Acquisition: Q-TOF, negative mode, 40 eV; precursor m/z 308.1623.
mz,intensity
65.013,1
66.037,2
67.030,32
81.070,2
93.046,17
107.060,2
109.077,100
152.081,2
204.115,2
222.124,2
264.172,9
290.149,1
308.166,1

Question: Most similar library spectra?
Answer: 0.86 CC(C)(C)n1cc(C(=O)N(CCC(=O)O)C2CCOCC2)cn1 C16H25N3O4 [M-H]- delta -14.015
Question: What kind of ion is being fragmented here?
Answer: [M-H]-
Question: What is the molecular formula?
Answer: C15H23N3O4
Question: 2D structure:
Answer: CC(C)n1ccc(C(=O)NCC2(CC(=O)O)CCOCC2)n1
